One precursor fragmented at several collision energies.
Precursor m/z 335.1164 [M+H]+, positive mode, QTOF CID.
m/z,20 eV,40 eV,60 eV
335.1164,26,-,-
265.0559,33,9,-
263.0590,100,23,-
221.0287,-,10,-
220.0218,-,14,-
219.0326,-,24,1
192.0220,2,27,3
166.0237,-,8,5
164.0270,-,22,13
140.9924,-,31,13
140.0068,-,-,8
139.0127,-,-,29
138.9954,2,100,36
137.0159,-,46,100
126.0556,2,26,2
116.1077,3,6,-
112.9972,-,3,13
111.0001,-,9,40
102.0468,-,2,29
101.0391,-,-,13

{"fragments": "263.0590 C13H12ClN2O2+; 219.0326 C11H8ClN2O+; 192.0220 C10H7ClNO+; 164.0270 C9H7ClN+; 126.0556 C6H8NO2+; 111.0001 C6H4Cl+", "formula": "C17H19ClN2O3", "smiles": "CC1(C)COCCN1C(=O)Cc1coc(-c2ccc(Cl)cc2)n1", "name": "2-[2-(4-chlorophenyl)-1,3-oxazol-4-yl]-1-(3,3-dimethylmorpholin-4-yl)ethan-1-one"}
